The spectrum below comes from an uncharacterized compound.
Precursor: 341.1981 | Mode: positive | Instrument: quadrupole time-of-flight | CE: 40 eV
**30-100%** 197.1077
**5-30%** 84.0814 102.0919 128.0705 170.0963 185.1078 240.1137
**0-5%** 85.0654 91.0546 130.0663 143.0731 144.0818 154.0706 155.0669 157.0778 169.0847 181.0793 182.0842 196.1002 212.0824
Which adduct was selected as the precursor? [M+H]+
Determine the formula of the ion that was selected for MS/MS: C19H25N4O2+
Propose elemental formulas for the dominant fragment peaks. 240.1137 C14H14N3O+, 197.1077 C13H13N2+, 185.1078 C12H13N2+, 128.0705 C6H10NO2+, 102.0919 C5H12NO+
Peak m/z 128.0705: C6H10NO2+
Molecular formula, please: C19H24N4O2
Groups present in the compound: alcohol, urea, benzene ring, pyrrolidine, pyrazole
Please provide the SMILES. C1CC(CO)N(C(=O)NCc2ccc(-n3ccc(C4CC4)n3)cc2)C1
